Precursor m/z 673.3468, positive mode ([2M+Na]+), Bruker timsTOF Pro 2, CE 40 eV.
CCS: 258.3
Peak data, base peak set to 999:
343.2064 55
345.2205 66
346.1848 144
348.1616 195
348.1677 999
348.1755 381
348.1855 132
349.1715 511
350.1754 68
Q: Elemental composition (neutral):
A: C19H23N3O2
Q: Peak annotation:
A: 348.1677 C19H23N3NaO2+
Q: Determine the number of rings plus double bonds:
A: 10
